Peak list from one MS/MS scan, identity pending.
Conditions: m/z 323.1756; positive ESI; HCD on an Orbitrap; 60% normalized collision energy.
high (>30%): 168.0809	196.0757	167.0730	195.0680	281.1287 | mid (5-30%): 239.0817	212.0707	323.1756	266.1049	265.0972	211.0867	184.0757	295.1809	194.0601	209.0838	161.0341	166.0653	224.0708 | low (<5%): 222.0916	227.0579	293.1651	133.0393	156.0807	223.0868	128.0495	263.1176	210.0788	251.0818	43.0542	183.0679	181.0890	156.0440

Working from [M+H]+: M = 323.1756 - 1.0073 = 322.1683 Da.
Tolerance 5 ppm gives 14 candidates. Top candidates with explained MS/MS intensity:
C11H24FN6O2P +0.3 ppm, 74%
C12H24ClFN6O -0.3 ppm, 51%
C20H22N2O2 +0.6 ppm, 96%
C10H20F2N8O2 +1.8 ppm, 76%
Highest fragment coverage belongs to C20H22N2O2, which deviates by +0.6 ppm and has RDBE 11.
Going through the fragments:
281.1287 C17H17N2O2+, loss of propene (C3H6)
266.1049 C16H14N2O2+, loss of C4H9
265.0972 C16H13N2O2+, loss of C4H10
239.0817 C14H11N2O2+, loss of C6H12
211.0867 C13H11N2O+, loss of C7H12O
196.0757 C13H10NO+, loss of C7H13NO
195.0680 C13H9NO+, loss of C7H14NO
168.0809 C12H10N+, loss of C8H13NO2
167.0730 C12H9N+, loss of C8H14NO2
We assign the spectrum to 2-(furan-2-yl)-N-hexylquinoline-4-carboxamide, formula C20H22N2O2, SMILES CCCCCCNC(=O)c1cc(-c2ccco2)nc2ccccc12.
